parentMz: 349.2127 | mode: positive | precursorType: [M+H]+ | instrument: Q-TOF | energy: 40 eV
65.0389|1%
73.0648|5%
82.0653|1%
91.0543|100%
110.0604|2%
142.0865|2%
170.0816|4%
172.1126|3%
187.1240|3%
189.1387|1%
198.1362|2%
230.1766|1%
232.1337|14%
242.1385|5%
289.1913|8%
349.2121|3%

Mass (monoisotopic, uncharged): 348.2049
Anything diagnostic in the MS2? 91.0543 = benzyl/tropylium
Give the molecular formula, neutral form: C19H28N2O4
What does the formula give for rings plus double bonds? 7
Connectivity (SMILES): CCC(OC)C(=O)NC1(C(=O)OC)CCCN(Cc2ccccc2)C1
